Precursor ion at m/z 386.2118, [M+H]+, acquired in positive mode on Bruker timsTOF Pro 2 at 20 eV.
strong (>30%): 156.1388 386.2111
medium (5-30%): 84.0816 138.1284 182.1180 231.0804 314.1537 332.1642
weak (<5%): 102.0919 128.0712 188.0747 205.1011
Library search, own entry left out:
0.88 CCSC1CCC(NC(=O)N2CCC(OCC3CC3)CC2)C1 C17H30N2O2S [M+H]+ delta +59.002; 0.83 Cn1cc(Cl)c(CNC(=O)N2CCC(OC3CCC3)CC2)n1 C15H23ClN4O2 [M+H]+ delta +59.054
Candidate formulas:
C16H36NO5PS (-1.7 ppm), C18H31N3O4S (+2.6 ppm), C21H28ClN5 (+3.1 ppm); 58 CHNOPSFCl formulas within 10 ppm
Top-ranked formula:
C18H31N3O4S
Write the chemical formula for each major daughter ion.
332.1642 C14H26N3O4S+; 314.1537 C14H24N3O3S+; 182.1180 C10H16NO2+; 156.1388 C9H18NO+; 138.1284 C9H16N+; 102.0919 C5H12NO+; 84.0816 C5H10N+
Substructure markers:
84.0816 = tetrahydropyridinium (piperidine type)
Identify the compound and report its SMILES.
O=C(NC1CCCN(S(=O)(=O)C2CC2)C1)N1CCCC(OC2CCC2)C1
